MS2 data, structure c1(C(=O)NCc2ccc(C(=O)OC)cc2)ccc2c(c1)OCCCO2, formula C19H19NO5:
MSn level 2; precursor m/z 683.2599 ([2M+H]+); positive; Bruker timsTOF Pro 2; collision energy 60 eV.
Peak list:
No., m/z, Int., Ion
1, 121.066, 0.047, C8H9O+
2, 123.044, 0.024, C7H7O2+
3, 149.060, 1.000, C9H9O2+
4, 151.074, 0.057, C9H11O2+
5, 177.055, 0.231, C10H9O3+
6, 192.066, 0.023, C10H10NO3+
7, 279.125, 0.021, 
8, 310.108, 0.163, C18H16NO4+
9, 342.135, 0.249, C19H20NO5+
Collision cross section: 261.8
